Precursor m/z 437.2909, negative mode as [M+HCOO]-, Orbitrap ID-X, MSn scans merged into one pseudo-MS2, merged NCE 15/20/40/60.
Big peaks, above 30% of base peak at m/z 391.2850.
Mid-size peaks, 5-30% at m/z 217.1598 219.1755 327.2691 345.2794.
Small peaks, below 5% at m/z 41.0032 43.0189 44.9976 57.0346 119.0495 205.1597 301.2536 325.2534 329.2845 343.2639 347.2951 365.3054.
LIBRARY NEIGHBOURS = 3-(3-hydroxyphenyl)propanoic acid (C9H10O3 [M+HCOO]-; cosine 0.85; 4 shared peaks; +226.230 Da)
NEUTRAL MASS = 392.2927
FORMULA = C24H40O4
GROUPS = carboxylic acid; alcohol; steroid-type tetracycle
SMILES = CC(CCC(=O)O)C1CCC2C3C(O)CC4CCCCC4(C)C3CC(O)C12C
NAME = Isodeoxycholic acid
